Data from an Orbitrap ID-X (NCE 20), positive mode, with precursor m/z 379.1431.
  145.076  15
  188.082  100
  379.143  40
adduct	[M+H]+
candidate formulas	C17H22N4O4S (-0.9 ppm), C17H28ClO5P (-1.2 ppm), C19H29Cl2FS (+1.9 ppm), C10H28ClN6O3PS (-3.0 ppm), C17H19FN4O5 (+5.0 ppm); 65 CHNOPSFCl formulas within 5 ppm
formula	C17H22N4O4S
fragments	188.082 C10H10N3O+, 145.076 C9H9N2+
groups	sulfone, urea, benzene ring, morpholine, imidazole
smiles	CC(NC(=O)N1CCOC2(CCS(=O)(=O)C2)C1)c1nc2ccccc2[nH]1
